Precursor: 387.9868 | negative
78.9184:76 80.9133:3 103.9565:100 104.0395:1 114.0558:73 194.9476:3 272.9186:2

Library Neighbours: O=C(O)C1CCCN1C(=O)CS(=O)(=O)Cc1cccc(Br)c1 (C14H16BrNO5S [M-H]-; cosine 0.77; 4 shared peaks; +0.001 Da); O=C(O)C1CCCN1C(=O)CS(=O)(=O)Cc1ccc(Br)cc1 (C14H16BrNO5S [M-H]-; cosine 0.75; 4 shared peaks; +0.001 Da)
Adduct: [M-H]-
Neutral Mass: 388.9933
Formula: C14H16BrNO5S
Fragments: 114.0558 C5H8NO2-, 103.9565 C2O3S-, 78.9184 Br-
Diagnostic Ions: 78.9184 = bromide
Rdbe: 7
Smiles: O=C(O)C1CCN(C(=O)CS(=O)(=O)Cc2ccc(Br)cc2)C1
Name: 1-{2-[(4-bromophenyl)methanesulfonyl]acetyl}pyrrolidine-3-carboxylic acid
Instrument: Bruker timsTOF Pro 2
Collision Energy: 60 eV
Ccs: 187.6
